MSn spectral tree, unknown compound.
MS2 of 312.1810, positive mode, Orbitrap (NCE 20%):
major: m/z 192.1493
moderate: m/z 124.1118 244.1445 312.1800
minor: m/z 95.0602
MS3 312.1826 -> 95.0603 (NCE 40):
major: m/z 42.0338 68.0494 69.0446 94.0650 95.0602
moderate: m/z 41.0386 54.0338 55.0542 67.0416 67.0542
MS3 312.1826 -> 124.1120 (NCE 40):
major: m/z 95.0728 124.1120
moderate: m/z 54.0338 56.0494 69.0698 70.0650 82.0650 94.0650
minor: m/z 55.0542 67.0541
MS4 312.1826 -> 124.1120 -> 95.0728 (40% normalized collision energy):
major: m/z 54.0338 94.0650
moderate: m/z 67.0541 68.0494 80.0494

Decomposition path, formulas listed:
C17H22N5O+ -(C12H15N3O)-> C5H7N2+
C17H22N5O+ -(C9H8N4O)-> C8H14N+ -(C2H5)-> C6H9N+
- Determine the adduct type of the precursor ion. [M+H]+
- From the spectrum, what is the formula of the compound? C17H21N5O
- 2D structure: N#Cc1ccnc(OCC2CCN(CCn3cccn3)CC2)c1
